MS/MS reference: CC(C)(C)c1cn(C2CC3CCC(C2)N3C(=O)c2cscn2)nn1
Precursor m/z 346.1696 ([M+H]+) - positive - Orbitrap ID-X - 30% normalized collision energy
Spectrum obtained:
(221.0744, 1.000); (129.0113, 0.419); (93.0694, 0.255); (111.9848, 0.129); (346.1693, 0.117); (129.9952, 0.059); (318.1639, 0.055)
